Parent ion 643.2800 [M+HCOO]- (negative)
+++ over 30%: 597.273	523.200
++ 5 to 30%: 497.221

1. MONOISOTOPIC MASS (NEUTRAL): 598.2825
2. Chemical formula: C31H42N4O6S
3. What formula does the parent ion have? C32H43N4O8S-
4. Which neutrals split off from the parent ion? CH2O2 (formic acid from the adduct) to 597.273
5. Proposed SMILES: CC(C(=O)NC(C(=O)N1CCCC1c1nc(C(=O)c2cccc(O)c2)cs1)C1CCCCC1)N(C)C(=O)OC(C)(C)C
6. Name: cIAP1 ligand 1
7. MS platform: Orbitrap ID-X
8. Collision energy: 15% (normalized)
